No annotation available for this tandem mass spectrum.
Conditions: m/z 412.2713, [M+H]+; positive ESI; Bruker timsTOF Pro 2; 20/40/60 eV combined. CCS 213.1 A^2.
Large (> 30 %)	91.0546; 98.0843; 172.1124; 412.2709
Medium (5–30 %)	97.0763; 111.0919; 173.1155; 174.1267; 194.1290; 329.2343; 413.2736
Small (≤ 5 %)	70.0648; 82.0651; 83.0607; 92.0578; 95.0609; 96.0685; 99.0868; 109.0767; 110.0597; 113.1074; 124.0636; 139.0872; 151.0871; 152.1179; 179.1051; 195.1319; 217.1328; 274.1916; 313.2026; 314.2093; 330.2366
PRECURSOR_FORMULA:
C23H34N5O2+
Annotated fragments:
172.1124 C12H14N+; 98.0843 C5H10N2+; 91.0546 C7H7+
Do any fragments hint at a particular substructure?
91.0546 = benzyl/tropylium
Determine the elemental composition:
C23H33N5O2
Translate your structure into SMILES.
Cc1cc(CN2CCN(CC(=O)NC3CCN(Cc4ccccc4)CC3)CC2)no1
Name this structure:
N-(1-benzylpiperidin-4-yl)-2-{4-[(5-methyl-1,2-oxazol-3-yl)methyl]piperazin-1-yl}acetamide
